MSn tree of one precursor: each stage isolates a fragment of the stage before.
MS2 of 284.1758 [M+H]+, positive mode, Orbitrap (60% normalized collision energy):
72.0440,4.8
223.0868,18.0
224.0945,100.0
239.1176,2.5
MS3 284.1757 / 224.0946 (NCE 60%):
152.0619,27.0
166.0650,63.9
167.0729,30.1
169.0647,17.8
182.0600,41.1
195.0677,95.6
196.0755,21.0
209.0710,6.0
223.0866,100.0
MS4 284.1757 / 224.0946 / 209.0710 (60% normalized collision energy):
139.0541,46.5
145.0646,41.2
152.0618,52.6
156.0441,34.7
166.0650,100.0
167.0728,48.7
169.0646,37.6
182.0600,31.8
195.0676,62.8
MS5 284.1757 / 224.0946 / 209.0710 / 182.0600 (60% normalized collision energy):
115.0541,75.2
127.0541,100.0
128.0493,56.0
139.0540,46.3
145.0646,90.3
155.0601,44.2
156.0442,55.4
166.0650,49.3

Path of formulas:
C17H22N3O+, minus C3H10N gives C14H12N2O+, minus CH3 gives C13H9N2O+, minus CHN gives C12H8NO+
- Neutral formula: C17H21N3O
- What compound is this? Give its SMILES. CN(C)C(=O)Nc1cccc(-c2ccc(N(C)C)cc2)c1
- So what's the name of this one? Atglistatin
